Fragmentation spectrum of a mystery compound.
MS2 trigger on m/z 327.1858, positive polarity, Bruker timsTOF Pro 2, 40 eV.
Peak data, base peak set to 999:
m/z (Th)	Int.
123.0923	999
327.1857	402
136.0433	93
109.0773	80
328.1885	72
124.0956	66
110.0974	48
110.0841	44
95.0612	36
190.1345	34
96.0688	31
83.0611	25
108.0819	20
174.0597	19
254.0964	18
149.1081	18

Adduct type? [M+H]+. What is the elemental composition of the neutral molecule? C15H26N4O2S. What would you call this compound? N,N-diethyl-3-(1-methyl-1H-pyrazol-5-yl)-8-azabicyclo[3.2.1]octane-8-sulfonamide. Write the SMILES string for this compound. CCN(CC)S(=O)(=O)N1C2CCC1CC(c1ccnn1C)C2.
